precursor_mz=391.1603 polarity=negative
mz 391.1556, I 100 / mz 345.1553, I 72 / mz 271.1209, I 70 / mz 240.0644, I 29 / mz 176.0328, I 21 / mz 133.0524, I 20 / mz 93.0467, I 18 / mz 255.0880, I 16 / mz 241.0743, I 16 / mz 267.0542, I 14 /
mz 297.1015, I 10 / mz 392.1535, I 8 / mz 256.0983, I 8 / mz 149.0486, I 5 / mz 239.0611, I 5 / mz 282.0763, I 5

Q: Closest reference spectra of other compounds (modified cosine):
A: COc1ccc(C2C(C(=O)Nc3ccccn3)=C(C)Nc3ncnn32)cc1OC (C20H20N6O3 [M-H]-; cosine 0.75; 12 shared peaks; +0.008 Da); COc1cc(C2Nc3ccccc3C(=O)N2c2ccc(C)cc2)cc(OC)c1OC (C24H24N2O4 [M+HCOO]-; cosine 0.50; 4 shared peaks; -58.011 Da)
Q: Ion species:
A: [M+HCOO]-
Q: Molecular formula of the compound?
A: C15H21F3N4O2
Q: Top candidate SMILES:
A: O=C(NCc1ccc(OCC(F)(F)F)nc1)NCC1CCNCC1
Q: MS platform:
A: Bruker timsTOF Pro 2
Q: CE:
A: stepped 20/40/60 eV
Q: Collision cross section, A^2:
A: 196.6
